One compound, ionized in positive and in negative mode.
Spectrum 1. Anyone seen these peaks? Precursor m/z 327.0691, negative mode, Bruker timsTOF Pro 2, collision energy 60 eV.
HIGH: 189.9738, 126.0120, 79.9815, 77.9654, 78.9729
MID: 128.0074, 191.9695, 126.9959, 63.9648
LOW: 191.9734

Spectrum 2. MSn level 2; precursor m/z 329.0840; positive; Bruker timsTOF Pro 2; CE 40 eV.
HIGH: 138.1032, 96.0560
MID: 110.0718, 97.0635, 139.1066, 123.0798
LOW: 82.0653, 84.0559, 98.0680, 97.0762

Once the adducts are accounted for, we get 328.0764 from 327.0691 as [M-H]-; 328.0767 from 329.0840 as [M+H]+.
Provide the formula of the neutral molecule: C13H17ClN4O2S. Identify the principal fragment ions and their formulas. from the [M-H]- precursor, 189.9738 C6H5ClNO2S-; 79.9815 H2NO2S-; 78.9729 HNO2S-; 77.9654 NO2S-. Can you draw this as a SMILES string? Cc1nnc(C(NS(=O)(=O)c2ccc(Cl)cc2)C(C)C)[nH]1. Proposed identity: 4-chloro-N-[2-methyl-1-(5-methyl-4H-1,2,4-triazol-3-yl)propyl]benzene-1-sulfonamide.
